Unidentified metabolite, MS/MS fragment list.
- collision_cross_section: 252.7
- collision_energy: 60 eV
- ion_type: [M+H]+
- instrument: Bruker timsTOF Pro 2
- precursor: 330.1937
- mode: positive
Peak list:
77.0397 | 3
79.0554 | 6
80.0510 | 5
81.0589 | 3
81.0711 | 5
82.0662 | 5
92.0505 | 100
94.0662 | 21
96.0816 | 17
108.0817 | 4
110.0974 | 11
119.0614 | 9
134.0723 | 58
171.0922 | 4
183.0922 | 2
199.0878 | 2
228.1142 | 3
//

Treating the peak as [M+H]+ leaves a neutral of 330.1937 - 1.0073 = 329.1864 Da.
25 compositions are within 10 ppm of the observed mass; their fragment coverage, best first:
C15H28N3O3P -1.2 ppm, 90%
C14H24FN5O3 +0.3 ppm, 89%
C14H27N5O2S -6.4 ppm, 89%
C17H23N5O2 +3.8 ppm, 88%
C22H23N3 -8.4 ppm, 87%
The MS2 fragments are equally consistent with C17H23N5O2 and with C15H28N3O3P; C17H23N5O2 is the formula (+3.8 ppm, RDBE 9).
Can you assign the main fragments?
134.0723 C7H8N3+, loss of C10H16N2O2
119.0614 C7H7N2+, loss of C10H17N3O2
110.0974 C7H12N+, loss of C10H12N4O2
96.0816 C6H10N+, loss of C11H14N4O2
94.0662 C6H8N+, loss of C11H16N4O2
92.0505 C6H6N+, loss of C11H18N4O2
79.0554 C6H7+, loss of C11H17N5O2
Identified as C(c1nc(-c2cccc(C)n2)no1)C1CCN(CC(=O)NC)CC1 (molecular formula C17H23N5O2).
